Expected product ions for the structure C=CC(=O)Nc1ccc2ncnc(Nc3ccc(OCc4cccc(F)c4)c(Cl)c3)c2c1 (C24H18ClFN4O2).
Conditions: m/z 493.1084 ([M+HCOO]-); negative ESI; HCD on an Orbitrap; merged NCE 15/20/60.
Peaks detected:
247.062 36
275.056 32 C15H7N4O2-
301.072 43 C17H9N4O2-
311.033 279 C15H8ClN4O2-
337.048 108 C17H10ClN4O2-
338.056 999
447.101 654 C24H17ClFN4O2-
